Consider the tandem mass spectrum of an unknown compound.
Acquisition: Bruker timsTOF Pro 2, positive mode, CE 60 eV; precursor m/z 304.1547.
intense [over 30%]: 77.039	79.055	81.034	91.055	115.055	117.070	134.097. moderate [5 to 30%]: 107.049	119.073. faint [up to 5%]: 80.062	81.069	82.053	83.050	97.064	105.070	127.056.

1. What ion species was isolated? [M+H]+
2. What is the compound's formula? C17H21NO4
3. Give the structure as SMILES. CCC(NC(=O)C1CC2CCC1O2)(C(=O)O)c1ccccc1
